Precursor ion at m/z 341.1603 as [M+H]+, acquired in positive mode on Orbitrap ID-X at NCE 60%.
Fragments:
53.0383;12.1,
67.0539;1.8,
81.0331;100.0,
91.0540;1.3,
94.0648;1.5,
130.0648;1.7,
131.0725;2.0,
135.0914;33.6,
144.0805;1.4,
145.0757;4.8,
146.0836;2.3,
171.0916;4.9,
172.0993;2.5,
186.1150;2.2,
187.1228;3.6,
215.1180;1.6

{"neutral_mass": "340.1535", "precursor_ion": "C18H21N4O3+", "formula": "C18H20N4O3", "groups": "amide; furan; pyrazole", "smiles": "C1CC1c1cc(CN(Cc2ccco2)C(=O)c2cc(C)on2)nn1C"}
